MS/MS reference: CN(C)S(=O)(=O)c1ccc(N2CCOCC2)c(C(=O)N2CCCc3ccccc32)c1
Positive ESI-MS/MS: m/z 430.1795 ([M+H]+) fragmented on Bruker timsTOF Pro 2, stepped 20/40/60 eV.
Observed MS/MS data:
116.0511:3 117.0574:3 129.0576:4 130.0654:14 142.0656:7 143.0733:15 144.0449:4 146.0597:3 158.0608:6 159.0684:20 170.0605:4 172.0760:7 188.0714:75 189.0786:55 216.0769:4 251.0852:4 252.0331:8 297.0910:100 299.0892:7 430.1804:33
CCS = 198.7
